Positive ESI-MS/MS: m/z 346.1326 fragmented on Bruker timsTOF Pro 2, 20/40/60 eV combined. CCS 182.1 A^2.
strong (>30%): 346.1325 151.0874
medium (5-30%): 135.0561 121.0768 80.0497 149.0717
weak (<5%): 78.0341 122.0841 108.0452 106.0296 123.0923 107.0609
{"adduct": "[M+H]+", "formula": "C18H20ClN3O2", "smiles": "CN(C)c1ccc(C(=O)N2CCOC(c3ccc(Cl)cc3)C2)cn1"}
